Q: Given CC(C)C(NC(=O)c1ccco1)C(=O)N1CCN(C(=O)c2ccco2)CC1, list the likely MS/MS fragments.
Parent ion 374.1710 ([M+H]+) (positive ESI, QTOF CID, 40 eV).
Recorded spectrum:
<peak_list>
<pt mz="95.0130" intensity="0.93"/>
<pt mz="138.0554" intensity="0.34"/>
<pt mz="164.0711" intensity="0.08"/>
<pt mz="166.0867" intensity="1.00"/>
<pt mz="181.0980" intensity="0.41"/>
</peak_list>
Ion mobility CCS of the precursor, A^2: 181.6
